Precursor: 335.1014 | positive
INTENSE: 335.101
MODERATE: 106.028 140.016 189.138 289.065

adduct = [M+Na]+
formula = C18H12N6
class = Pyridines and derivatives
smiles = c1ccc(-c2nc(-c3ccccn3)nc(-c3ccccn3)n2)nc1
instrument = Orbitrap ID-X
collision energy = NCE 45%
